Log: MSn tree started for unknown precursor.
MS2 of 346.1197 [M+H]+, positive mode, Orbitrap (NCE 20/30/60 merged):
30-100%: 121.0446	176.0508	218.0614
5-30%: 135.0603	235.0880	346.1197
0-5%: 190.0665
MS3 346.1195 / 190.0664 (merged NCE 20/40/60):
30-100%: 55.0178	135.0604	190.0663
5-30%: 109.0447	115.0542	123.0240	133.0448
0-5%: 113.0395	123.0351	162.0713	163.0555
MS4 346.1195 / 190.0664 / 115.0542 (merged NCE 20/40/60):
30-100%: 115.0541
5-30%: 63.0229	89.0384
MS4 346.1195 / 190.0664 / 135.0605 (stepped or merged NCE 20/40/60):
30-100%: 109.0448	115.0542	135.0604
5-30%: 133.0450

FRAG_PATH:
C17H17FN3O4+, minus C6H8N2O3 gives C11H9FNO+, minus C2HNO gives C9H8F+
1. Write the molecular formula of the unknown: C17H16FN3O4
2. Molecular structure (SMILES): O=C1CCC(NC(=O)CCc2ncc(-c3ccc(F)cc3)o2)C(=O)N1
